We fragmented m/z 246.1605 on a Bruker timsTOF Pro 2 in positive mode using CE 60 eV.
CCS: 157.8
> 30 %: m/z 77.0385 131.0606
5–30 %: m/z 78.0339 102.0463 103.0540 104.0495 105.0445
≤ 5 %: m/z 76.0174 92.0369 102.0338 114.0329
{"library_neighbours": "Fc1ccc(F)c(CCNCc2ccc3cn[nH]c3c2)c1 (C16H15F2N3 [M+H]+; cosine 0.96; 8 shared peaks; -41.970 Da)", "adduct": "[M+H]+", "neutral_mass": "245.1528", "candidate_formulas": "C14H19N3O (+1.7 ppm), C11H20FN3O2 (-3.0 ppm), C12H24NO2P (-5.1 ppm), C9H19F4N3 (+7.0 ppm); 6 CHNOPSFCl formulas within 10 ppm", "formula": "C14H19N3O", "fragments": "131.0606 C8H7N2+, 78.0339 C5H4N+, 77.0385 C6H5+", "smiles": "CC1CCOCCN1Cc1ccc2cn[nH]c2c1"}
